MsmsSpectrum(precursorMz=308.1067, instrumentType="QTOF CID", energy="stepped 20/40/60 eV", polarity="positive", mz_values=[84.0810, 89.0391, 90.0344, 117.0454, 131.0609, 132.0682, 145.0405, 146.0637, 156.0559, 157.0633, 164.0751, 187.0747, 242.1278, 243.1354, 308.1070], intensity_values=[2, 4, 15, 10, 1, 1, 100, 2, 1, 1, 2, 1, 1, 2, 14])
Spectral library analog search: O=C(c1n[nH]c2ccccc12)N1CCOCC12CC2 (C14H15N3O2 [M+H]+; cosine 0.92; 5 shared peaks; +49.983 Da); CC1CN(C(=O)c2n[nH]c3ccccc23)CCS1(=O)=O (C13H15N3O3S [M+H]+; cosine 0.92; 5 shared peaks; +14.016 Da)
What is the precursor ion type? [M+H]+
State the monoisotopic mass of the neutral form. 307.0991
Formulas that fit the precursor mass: C14H17N3O3S (+1.2 ppm), C9H18ClN7OS (+4.0 ppm), C7H17F3N5O3P (-8.8 ppm); 47 CHNOPSFCl formulas within 10 ppm
What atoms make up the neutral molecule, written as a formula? C14H17N3O3S
Precursor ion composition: C14H18N3O3S+
Key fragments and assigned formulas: 145.0405 C8H5N2O+; 117.0454 C7H5N2+
Substructures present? amide; sulfone; benzene ring; pyrazole
Please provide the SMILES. CC1(C)CN(C(=O)c2n[nH]c3ccccc23)CCS1(=O)=O
